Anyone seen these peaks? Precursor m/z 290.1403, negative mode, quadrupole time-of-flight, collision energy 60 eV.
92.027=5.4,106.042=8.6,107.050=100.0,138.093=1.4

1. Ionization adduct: [M-H]-
2. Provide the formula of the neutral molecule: C16H21NO4
3. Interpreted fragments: 107.050 C7H7O-, 106.042 C7H6O-, 92.027 C6H4O-
4. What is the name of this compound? 1-[3-(3-methylphenoxy)propanoyl]piperidine-3-carboxylic acid
5. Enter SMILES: c1(OCCC(=O)N2CCCC(C(=O)O)C2)cccc(C)c1
